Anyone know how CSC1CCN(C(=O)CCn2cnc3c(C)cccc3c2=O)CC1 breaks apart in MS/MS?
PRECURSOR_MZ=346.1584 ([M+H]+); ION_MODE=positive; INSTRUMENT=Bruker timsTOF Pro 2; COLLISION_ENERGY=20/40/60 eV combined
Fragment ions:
Mass|height
67.055|24
82.066|37
84.082|76
100.035|22
110.061|105
115.058|53
130.033|108
130.069|229
132.085|33
138.092|58
158.064|132
161.071|396
186.095|1000
215.082|863
346.159|596
Ion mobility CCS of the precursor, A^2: 184.8
